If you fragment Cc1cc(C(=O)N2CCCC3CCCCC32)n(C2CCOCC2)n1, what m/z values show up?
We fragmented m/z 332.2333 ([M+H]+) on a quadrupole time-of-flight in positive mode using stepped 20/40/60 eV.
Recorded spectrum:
67.0548=25 <C5H7+>
81.0703=119 <C6H9+>
109.0401=999 <C5H5N2O+>
123.0557=162 <C6H7N2O+>
123.1172=27 <C9H15+>
126.0668=69
138.0669=94 <C6H8N3O+>
140.1437=66 <C9H18N+>
152.1440=92
248.1764=522 <C14H22N3O+>
260.1760=165 <C15H22N3O+>
332.2344=974 <C19H30N3O2+>
